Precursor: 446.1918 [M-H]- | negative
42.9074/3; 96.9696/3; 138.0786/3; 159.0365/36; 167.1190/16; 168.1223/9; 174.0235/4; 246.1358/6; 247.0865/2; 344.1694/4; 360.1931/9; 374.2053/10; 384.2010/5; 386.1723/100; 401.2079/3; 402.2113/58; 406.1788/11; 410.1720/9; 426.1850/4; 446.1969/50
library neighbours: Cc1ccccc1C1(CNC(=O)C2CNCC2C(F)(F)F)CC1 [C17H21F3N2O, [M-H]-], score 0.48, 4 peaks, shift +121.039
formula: C21H24F3N7O
fragments: 406.1788 C21H21FN7O-; 386.1723 C21H20N7O-; 360.1931 C20H22N7-; 246.1358 C12H16N5O-; 159.0365 C9H4FN2-
smiles: CNc1nc(C)nc(NC2CCCC(C(=O)NCc3ccc(C#N)cc3C(F)(F)F)C2)n1
instrument: Orbitrap ID-X
collision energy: 20% (normalized)
